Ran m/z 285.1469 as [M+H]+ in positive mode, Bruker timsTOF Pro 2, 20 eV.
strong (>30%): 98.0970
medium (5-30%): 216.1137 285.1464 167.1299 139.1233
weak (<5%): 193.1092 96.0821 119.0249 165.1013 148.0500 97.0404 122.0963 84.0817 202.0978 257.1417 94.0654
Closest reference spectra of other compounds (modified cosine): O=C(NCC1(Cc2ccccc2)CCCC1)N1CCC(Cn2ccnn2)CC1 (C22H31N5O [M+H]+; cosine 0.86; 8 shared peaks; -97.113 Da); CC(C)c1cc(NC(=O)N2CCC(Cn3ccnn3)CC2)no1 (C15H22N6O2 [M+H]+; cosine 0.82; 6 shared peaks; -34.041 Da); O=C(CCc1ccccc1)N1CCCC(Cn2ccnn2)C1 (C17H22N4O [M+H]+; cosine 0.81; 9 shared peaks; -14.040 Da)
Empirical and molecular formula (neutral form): C14H16N6O
Main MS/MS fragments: 216.1137 C12H14N3O+; 193.1092 C9H13N4O+; 167.1299 C8H15N4+; 165.1013 C9H13N2O+; 119.0249 C6H3N2O+; 98.0970 C6H12N+; 96.0821 C6H10N+
What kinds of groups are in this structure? amide, nitrile, piperidine
Known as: 5-{4-[(1H-1,2,3-triazol-1-yl)methyl]piperidine-1-carbonyl}-1H-pyrrole-3-carbonitrile
Structural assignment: N#Cc1c[nH]c(C(=O)N2CCC(Cn3ccnn3)CC2)c1
